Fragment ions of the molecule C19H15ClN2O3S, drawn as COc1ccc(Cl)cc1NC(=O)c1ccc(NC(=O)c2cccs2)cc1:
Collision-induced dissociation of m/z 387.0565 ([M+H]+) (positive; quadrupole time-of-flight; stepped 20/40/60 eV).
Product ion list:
over 30% at m/z 230.028	110.990.
5 to 30% at m/z 121.029.
up to 5% at m/z 387.055.
